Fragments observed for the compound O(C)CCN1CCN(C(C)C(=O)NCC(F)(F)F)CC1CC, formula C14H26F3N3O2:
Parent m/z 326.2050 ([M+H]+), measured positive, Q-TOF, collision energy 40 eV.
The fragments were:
s >30%: 70.065 [C4H8N+] 102.091 [C5H12NO+] 125.108 [C7H13N2+] 170.142 [C9H18N2O+] 199.181 [C11H23N2O+]
m 5-30%: 84.081 [C5H10N+] 98.097 [C6H12N+] 111.092 [C6H11N2+] 112.112 [C7H14N+] 124.112 [C8H14N+] 127.123 [C7H15N2+] 130.123 [C7H16NO+] 140.131 [C8H16N2+] 142.123 [C8H16NO+] 143.118 [C7H15N2O+] 326.206 [C14H27F3N3O2+]
Ion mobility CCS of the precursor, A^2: 172.3
